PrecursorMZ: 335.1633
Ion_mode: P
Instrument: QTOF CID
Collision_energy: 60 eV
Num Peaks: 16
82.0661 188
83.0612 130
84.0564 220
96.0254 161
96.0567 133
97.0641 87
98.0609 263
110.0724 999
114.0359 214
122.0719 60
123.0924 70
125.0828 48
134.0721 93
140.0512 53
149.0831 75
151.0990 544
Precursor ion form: [M+H]+
Neutral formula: C15H19FN6O2
Report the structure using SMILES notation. Cc1nnc2n1CC(C(=O)NCCOc1ncccc1F)N(C)C2
Identity: N-{2-[(3-fluoropyridin-2-yl)oxy]ethyl}-3,7-dimethyl-5H,6H,7H,8H-[1,2,4]triazolo[4,3-a]pyrazine-6-carboxamide
